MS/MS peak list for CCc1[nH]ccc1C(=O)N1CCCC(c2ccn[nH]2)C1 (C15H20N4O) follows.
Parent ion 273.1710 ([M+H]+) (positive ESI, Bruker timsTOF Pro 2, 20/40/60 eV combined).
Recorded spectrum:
strong (>30%): 122.0605 [C7H8NO+] 152.1188 [C8H14N3+]
medium (5-30%): 79.0423 [C5H5N+] 94.0658 [C6H8N+] 107.0370 123.0923 [C7H11N2+] 273.1722 [C15H21N4O+]
weak (<5%): 70.0659 [C4H8N+] 81.0454 [C4H5N2+] 83.0611 [C4H7N2+] 93.0581 [C6H7N+] 135.0920 [C8H11N2+] 178.0982 [C9H12N3O+]
CCS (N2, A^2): 161.5
